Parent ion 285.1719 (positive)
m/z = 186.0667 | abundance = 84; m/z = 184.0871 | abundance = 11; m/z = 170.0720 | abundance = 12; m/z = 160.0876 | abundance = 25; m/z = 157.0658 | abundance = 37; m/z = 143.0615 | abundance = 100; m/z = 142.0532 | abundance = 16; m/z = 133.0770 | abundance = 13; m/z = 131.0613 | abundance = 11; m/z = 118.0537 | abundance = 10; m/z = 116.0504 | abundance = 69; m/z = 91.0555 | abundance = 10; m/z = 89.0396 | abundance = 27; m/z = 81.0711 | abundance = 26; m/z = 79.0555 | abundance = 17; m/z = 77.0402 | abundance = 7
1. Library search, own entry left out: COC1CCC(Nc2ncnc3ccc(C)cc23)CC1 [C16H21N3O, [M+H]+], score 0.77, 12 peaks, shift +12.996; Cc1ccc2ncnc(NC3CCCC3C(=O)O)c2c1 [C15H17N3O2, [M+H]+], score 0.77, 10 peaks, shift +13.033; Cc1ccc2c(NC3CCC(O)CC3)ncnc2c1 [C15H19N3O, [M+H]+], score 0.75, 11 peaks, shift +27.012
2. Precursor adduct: [M+H]+
3. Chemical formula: C16H20N4O
4. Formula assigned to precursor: C16H21N4O+
5. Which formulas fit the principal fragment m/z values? 143.0615 C9H7N2+, 89.0396 C7H5+, 81.0711 C6H9+
6. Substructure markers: 77.0402 = phenyl
7. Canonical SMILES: Cc1cccc2ncnc(NC3CCCCC3C(N)=O)c12
8. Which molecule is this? 2-[(5-methylquinazolin-4-yl)amino]cyclohexane-1-carboxamide
9. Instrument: Bruker timsTOF Pro 2
10. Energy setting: 60 eV
11. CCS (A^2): 166.5
